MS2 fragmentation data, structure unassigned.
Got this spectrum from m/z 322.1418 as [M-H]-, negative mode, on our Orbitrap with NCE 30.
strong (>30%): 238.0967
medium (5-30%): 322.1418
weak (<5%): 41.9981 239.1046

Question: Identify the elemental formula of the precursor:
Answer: C16H16N7O-
Question: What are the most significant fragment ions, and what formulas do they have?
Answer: 239.1046 C12H11N6-, 41.9981 CNO-
Question: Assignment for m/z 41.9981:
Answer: CNO-
Question: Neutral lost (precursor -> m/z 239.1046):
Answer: C4H5NO
Question: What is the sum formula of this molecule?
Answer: C16H17N7O
Question: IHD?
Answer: 12
Question: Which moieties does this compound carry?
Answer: lactam, pyrazole
Question: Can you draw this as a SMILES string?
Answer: O=C1NCCC1n1cc(Nc2nccn3nc(C4CC4)cc23)cn1
